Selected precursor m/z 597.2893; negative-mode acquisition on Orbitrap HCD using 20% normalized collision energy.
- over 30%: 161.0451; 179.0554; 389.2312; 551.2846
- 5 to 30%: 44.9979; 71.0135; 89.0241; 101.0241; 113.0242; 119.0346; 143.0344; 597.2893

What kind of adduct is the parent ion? [M+HCOO]-. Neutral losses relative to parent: CH2O2 (formic acid from the adduct) to 551.2846. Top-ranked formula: C29H44O10. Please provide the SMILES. CC12CCC(OC3OC(CO)C(O)C(O)C3O)CC1(O)CCC1C2CCC2(C)C(C3=CC(=O)OC3)CCC12O. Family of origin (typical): Apocynaceae.
